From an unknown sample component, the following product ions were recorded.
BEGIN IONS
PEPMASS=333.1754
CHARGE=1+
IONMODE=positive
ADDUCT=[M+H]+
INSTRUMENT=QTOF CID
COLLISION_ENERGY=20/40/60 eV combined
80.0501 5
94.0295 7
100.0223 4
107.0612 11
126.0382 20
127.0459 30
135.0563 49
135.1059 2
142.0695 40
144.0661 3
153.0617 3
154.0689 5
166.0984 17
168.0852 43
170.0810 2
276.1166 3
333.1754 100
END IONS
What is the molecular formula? C17H24N4OS
Give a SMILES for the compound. Cc1ncc(C(=O)N(C)C(C)c2sc(C(C)C)nc2C)c(C)n1
